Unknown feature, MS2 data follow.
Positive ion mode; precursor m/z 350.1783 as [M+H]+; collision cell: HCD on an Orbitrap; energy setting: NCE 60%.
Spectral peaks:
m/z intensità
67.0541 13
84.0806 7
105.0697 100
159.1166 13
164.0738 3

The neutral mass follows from [M+H]+ as 350.1783 - 1.0073 = 349.1710 Da.
Mass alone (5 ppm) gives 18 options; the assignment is C19H27NO3S, error -0.4 ppm, RDBE 7.
Interpreting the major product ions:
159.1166 C12H15+, loss of C7H13NO3S
105.0697 C8H9+, loss of C11H19NO3S
84.0806 C5H10N+, loss of C14H18O3S; tetrahydropyridinium (piperidine type)
67.0541 C5H7+, loss of C14H21NO3S
Explained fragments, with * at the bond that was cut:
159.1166 *C1(c2cccc(C)c2)CCCC1
84.0806 *C1CCCN(*)C1
67.0541 *C1(*)CCCC1
Annotation: Cc1cccc(C2(C(=O)N3CCCC(S(C)(=O)=O)C3)CCCC2)c1, C19H27NO3S
